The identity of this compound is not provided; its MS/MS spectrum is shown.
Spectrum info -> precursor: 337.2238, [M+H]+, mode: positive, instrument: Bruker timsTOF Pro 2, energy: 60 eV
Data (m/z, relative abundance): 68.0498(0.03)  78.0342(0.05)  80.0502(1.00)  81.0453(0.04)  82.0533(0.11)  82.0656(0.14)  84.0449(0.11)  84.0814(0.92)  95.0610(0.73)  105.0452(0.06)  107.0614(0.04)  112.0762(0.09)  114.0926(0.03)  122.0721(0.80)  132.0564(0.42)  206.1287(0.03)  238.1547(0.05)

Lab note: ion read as [M+H]+, so M = 337.2238 - 1.0073 = 336.2165 Da.
19 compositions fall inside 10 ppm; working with C17H28N4O3 (+1.1 ppm; RDBE 6).
Fragment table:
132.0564 C7H6N3+, loss of C10H23NO3
122.0721 C6H8N3+, loss of C11H21NO3
112.0762 C6H10NO+, loss of C11H19N3O2
95.0610 C5H7N2+, loss of C12H22N2O3
84.0814 C5H10N+, loss of C12H19N3O3
84.0449 C4H6NO+, loss of C13H23N3O2
82.0656 C5H8N+, loss of C12H21N3O3
82.0533 C4H6N2+, loss of C13H23N2O3
80.0502 C5H6N+, loss of C12H23N3O3
Confirmed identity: 5-tert-butyl-3-{[(2S,4S)-4-methoxy-2-(pyrrolidine-1-carbonyl)pyrrolidin-1-yl]methyl}-1,2,4-oxadiazole, C17H28N4O3, COC1CC(C(=O)N2CCCC2)N(Cc2noc(C(C)(C)C)n2)C1
